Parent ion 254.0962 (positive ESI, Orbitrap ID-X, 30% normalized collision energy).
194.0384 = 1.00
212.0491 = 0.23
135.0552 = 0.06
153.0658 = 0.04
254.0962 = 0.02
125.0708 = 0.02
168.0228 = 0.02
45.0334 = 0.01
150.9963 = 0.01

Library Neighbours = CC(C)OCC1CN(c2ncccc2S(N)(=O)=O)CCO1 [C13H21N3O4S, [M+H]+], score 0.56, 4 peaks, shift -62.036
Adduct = [M+H]+
Neutral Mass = 253.0885
Formula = C11H15N3O2S
Fragments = 212.0491 C8H10N3O2S+; 194.0384 C8H8N3OS+
Smiles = CC(C)OCCn1c(=S)[nH]c(=O)c2[nH]ccc21
Name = Verdiperstat
